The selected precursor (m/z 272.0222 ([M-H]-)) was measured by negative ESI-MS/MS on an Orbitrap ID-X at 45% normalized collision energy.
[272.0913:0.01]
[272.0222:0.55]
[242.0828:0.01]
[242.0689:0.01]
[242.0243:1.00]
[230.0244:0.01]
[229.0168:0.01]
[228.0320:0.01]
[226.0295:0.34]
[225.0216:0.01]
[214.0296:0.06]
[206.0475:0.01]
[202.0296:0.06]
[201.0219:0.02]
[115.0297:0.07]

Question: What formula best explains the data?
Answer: C13H8ClN3O2
Question: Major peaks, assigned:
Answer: 242.0243 C13H7ClN2O-; 226.0295 C13H7ClN2-; 115.0297 C7H3N2-
Question: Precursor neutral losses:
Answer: NO (nitric oxide) to 242.0243, NO2 (a nitro radical) to 226.0295
Question: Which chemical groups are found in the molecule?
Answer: nitro, benzene ring, imidazole, aryl chloride
Question: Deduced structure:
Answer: O=[N+]([O-])c1ccc2nc(-c3ccc(Cl)cc3)[nH]c2c1
